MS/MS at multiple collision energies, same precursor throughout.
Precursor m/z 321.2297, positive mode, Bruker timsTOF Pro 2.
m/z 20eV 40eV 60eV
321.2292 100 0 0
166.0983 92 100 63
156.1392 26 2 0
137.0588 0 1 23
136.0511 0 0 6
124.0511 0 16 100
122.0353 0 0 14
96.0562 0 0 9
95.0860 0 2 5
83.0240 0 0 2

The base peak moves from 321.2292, C17H29N4O2+, at the lowest energy to 124.0511, C5H6N3O+, at the highest.
Adduct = [M+H]+
Fragments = 166.0983 C8H12N3O+, 156.1392 C9H18NO+, 137.0588 C8H9O2+, 124.0511 C5H6N3O+, 122.0353 C5H4N3O+
Formula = C17H28N4O2
Smiles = CCCc1cc(NC(=O)N2CCOC3(CCCCC3)C2)n(C)n1
